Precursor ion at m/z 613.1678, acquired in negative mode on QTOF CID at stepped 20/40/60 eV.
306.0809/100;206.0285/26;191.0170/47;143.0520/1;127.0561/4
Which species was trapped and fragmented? [2M-H]-. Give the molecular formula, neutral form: C15H17NO4S. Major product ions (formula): 306.0809 C15H16NO4S-; 206.0285 C10H8NO2S-; 191.0170 C10H7O2S-; 127.0561 C10H7-. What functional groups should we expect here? carboxylic acid; sulfonamide; benzene ring. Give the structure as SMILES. CC(C)C(NS(=O)(=O)c1ccc2ccccc2c1)C(=O)O.
